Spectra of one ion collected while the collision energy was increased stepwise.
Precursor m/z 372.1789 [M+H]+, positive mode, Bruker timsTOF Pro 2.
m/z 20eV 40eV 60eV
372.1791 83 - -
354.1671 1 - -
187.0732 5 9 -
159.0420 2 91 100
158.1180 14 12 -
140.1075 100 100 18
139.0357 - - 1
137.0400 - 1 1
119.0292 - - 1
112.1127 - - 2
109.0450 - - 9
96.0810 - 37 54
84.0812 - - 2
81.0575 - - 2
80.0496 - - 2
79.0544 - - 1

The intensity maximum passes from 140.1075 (C8H14NO+) at low energy to 159.0420 (C8H6F3+) at high energy.
Can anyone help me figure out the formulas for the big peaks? 159.0420 C8H6F3+; 158.1180 C8H16NO2+; 140.1075 C8H14NO+; 96.0810 C6H10N+
Give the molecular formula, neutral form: C19H24F3NO3
Annotated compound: 3-(1-{2-methyl-3-[3-(trifluoromethyl)phenyl]propanoyl}piperidin-3-yl)propanoic acid
Suggested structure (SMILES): CC(Cc1cccc(C(F)(F)F)c1)C(=O)N1CCCC(CCC(=O)O)C1
